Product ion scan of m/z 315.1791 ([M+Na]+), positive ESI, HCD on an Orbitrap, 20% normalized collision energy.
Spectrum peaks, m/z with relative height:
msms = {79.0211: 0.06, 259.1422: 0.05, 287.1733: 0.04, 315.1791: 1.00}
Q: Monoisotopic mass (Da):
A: 292.1899
Q: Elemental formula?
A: C15H24N4O2
Q: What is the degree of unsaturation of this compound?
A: 6
Q: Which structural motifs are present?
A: amide
Q: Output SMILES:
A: CC(Cn1cc(C2CC2)nn1)NC(=O)C1(C)CCCOC1
